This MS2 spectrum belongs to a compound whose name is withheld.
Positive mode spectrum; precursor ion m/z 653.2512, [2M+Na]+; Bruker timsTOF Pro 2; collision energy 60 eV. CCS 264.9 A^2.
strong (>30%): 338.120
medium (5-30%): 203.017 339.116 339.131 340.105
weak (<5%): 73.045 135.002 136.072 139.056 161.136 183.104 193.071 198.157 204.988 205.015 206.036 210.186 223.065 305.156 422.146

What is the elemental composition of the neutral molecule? C15H22FNO3S. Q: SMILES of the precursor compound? CCOc1cc(S(=O)(=O)N(C)C2CCCCC2)ccc1F.
